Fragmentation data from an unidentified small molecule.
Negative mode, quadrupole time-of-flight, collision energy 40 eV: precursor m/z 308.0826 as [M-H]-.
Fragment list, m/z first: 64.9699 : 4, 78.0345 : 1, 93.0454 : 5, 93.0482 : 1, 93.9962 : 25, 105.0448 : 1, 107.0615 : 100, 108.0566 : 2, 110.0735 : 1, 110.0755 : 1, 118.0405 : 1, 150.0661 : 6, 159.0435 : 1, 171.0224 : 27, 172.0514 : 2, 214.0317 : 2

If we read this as [M-H]-, the neutral should be 308.0826 + 1.0073 = 309.0899 Da.
How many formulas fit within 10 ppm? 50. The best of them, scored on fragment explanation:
C12H15N5O3S +1.0 ppm, 100%
C9H16FN5O4S -2.7 ppm, 99%
C10H20N3O4PS -4.3 ppm, 99%
C13H16N3O4P +6.6 ppm, 98%
Product-ion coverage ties C12H15N5O3S with C9H16FN5O4S; formula assigned as C12H15N5O3S (+1.0 ppm, RDBE 8).
Which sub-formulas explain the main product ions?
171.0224 C6H7N2O2S-, loss of C6H7N3O
93.9962 CH4NO2S-, loss of C11H10N4O
93.0454 C5H5N2-, loss of C7H9N3O3S
64.9699 HO2S-, loss of C12H13N5O
Final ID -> CNS(=O)(=O)c1ccc(C(=O)NC(C)c2cc[nH]n2)cn1 | C12H15N5O3S
